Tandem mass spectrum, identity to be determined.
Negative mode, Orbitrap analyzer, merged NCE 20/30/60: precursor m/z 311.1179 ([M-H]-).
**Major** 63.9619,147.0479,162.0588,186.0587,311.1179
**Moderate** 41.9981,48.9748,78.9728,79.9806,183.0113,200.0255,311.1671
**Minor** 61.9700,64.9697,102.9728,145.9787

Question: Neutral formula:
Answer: C13H20N4O3S
Question: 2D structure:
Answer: O=C(NS(=O)(=O)C1CCCCC1)c1cn(CC2CC2)nn1
